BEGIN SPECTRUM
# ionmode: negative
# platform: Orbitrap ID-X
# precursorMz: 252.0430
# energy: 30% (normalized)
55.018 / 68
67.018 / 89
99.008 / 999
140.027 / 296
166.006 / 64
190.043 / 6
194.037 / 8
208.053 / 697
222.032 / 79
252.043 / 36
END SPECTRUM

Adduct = [M-H]-
Formula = C12H12ClNO3
Groups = carboxylic acid; lactam; benzene ring; aryl chloride
Smiles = Cc1ccc(Cl)cc1N1CC(C(=O)O)CC1=O
Name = 1-(5-chloro-2-methylphenyl)-5-oxopyrrolidine-3-carboxylic acid
